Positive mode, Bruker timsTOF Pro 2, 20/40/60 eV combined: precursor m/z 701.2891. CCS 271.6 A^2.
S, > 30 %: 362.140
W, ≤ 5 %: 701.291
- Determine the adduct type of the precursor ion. [2M+Na]+
- Composition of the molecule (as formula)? C18H18FN5O
